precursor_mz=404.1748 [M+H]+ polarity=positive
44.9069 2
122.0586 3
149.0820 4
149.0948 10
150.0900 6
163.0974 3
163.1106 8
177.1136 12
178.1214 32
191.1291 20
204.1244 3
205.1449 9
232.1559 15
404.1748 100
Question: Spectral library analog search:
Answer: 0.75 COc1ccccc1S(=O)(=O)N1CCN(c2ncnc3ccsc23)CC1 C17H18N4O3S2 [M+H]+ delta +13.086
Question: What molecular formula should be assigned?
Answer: C19H25N5O3S
Question: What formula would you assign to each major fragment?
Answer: 232.1559 C12H18N5+; 205.1449 C11H17N4+; 191.1291 C10H15N4+; 178.1214 C9H14N4+; 177.1136 C9H13N4+; 163.1106 C9H13N3+; 150.0900 C7H10N4+; 149.0948 C8H11N3+
Question: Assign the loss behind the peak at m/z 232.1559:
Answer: C7H8O3S
Question: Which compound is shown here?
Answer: 1-{2-ETHYL-2H,3H-IMIDAZO[1,2-C]PYRIMIDIN-7-YL}-4-(3-METHOXYBENZENESULFONYL)PIPERAZINE
Question: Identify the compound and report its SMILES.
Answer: N1=CN2CC(CC)N=C2C=C1N1CCN(S(=O)(=O)c2cccc(OC)c2)CC1
Question: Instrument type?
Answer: Orbitrap ID-X
Question: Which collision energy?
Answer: stepped or merged NCE 20/60
